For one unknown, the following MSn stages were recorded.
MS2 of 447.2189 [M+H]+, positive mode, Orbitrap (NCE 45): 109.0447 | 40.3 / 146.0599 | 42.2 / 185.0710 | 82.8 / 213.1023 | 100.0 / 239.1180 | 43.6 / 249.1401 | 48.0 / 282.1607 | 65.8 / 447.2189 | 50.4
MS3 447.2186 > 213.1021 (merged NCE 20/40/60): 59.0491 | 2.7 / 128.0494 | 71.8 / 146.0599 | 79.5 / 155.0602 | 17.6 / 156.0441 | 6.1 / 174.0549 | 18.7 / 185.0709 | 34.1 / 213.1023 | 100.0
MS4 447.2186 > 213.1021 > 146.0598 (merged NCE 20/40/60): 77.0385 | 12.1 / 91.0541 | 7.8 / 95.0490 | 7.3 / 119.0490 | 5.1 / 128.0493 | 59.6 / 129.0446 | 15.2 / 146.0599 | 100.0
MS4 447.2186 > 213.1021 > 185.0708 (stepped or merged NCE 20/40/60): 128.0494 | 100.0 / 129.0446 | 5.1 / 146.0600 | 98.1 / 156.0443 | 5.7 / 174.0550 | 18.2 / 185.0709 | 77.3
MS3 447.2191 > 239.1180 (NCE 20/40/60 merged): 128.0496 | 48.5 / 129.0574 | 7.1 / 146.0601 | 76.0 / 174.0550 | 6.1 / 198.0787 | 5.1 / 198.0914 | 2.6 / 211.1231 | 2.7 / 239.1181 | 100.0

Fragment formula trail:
C26H28FN4O2+ -(C13H15FN2O)-> C13H13N2O+ -(C4H5N)-> C9H8NO+
C26H28FN4O2+ -(C13H15FN2O)-> C13H13N2O+ -(C2H4)-> C11H9N2O+
C26H28FN4O2+ -(C11H13FN2O)-> C15H15N2O+
Formula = C26H27FN4O2
Name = 1-[(4-FLUOROPHENYL)METHYL]-3-[4-(ISOQUINOLINE-1-CARBONYL)-1,4-DIAZEPAN-1-YL]PYRROLIDIN-2-ONE
Smiles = O=C(c1nccc2ccccc12)N1CCCN(C2CCN(Cc3ccc(F)cc3)C2=O)CC1
